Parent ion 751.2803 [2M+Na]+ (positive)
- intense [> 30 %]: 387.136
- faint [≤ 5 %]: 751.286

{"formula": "C18H24N2O4S", "instrument": "Bruker timsTOF Pro 2", "collision_energy": "20 eV", "ccs": "259.5"}
